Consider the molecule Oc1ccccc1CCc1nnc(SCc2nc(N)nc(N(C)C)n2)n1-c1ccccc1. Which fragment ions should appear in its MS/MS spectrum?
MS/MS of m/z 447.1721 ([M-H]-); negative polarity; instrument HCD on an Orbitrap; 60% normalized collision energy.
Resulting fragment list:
mass=57.9750 relInt=0.70; mass=83.9905 relInt=0.07; mass=111.9965 relInt=0.04; mass=113.0044 relInt=1.00; mass=117.0448 relInt=0.52; mass=126.0120 relInt=0.08 assignment=C4H4N3S-; mass=143.9859 relInt=0.03; mass=144.0440 relInt=0.02;
mass=144.9941 relInt=0.03; mass=152.0931 relInt=0.02 assignment=C6H10N5-; mass=182.0493 relInt=0.02 assignment=C6H8N5S-; mass=188.0273 relInt=0.14 assignment=C9H6N3S-; mass=189.0350 relInt=0.56; mass=202.0429 relInt=0.06 assignment=C10H8N3S-; mass=219.0451 relInt=0.02
